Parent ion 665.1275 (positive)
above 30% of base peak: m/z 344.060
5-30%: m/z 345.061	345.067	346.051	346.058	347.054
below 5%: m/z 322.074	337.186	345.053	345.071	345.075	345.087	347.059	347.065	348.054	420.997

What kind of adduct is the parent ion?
[2M+Na]+
Which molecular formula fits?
C15H16ClN3OS
Which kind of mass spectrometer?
Bruker timsTOF Pro 2
Which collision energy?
20/40 eV combined
Collision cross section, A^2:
252.9
